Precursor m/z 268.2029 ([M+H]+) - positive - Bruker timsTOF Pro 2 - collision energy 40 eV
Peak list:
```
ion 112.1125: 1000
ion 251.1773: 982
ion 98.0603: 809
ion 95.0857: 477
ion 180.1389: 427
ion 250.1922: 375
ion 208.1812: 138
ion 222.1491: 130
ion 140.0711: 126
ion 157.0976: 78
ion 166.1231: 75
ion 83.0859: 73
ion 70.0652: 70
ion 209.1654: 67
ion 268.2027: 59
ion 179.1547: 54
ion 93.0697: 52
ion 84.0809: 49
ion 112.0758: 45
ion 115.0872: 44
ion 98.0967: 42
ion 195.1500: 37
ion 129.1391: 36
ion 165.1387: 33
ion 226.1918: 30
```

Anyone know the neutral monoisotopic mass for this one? 267.1947
Best-matching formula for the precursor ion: C14H26N3O2+
Dominant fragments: 251.1773 C14H23N2O2+, 180.1389 C11H18NO+, 112.1125 C7H14N+, 98.0603 C5H8NO+, 95.0857 C7H11+
m/z 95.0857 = C7H11+
Characteristic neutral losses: H3N (ammonia) to 251.1773
Predicted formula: C14H25N3O2
Determine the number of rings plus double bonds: 4
Substructure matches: amide, primary amine, piperidine, pyrrolidine
Structure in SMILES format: CC(=O)N1CCC(C(=O)N2CCCC(C)C2CN)C1
